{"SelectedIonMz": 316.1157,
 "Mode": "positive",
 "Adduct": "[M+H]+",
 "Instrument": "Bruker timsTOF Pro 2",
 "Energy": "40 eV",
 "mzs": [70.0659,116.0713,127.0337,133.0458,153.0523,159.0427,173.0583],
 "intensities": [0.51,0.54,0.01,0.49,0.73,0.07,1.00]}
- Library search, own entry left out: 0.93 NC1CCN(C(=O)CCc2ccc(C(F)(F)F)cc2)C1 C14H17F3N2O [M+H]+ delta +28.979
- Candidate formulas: C15H16F3NO3 (+0.6 ppm), C13H13N7O3 (+1.4 ppm), C8H22ClN7S2 (+5.6 ppm); 47 CHNOPSFCl formulas within 10 ppm
- Which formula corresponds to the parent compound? C15H16F3NO3
- Structural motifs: carboxylic acid, amide, benzene ring, pyrrolidine, trifluoromethyl
- Common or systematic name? (2R)-1-{3-[4-(trifluoromethyl)phenyl]propanoyl}pyrrolidine-2-carboxylic acid
- Molecular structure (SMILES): FC(F)(F)c1ccc(CCC(=O)N2CCCC2C(=O)O)cc1
